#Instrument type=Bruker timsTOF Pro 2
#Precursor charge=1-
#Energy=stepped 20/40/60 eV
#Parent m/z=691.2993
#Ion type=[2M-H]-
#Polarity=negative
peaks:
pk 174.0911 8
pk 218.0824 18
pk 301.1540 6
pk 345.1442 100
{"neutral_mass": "346.1529", "formula": "C18H22N2O5", "smiles": "C(COC)n1cc(C(=O)N2CCOC(CC(=O)O)C2)c2ccccc21"}
